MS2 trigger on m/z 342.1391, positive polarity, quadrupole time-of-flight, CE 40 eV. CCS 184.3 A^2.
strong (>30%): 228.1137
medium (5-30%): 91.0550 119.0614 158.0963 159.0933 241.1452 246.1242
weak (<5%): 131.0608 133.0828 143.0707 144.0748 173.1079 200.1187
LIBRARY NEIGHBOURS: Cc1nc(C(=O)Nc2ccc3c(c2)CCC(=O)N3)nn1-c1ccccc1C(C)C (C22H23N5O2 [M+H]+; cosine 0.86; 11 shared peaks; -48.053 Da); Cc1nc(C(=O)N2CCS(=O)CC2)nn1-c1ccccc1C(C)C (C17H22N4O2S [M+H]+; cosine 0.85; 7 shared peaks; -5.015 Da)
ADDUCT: [M+H]+
FORMULA: C17H19N5OS
FRAGMENTS: 241.1452 C14H17N4+; 228.1137 C13H14N3O+; 91.0550 C7H7+
NAME: N,5-dimethyl-1-[2-(propan-2-yl)phenyl]-N-(1,3-thiazol-2-yl)-1H-1,2,4-triazole-3-carboxamide
SMILES: Cc1nc(C(=O)N(C)c2nccs2)nn1-c1ccccc1C(C)C
